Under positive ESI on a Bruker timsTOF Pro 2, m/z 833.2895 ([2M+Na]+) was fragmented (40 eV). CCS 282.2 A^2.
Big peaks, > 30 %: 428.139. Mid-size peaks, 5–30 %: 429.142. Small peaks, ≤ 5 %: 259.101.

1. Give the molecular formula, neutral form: C23H20FN3O3
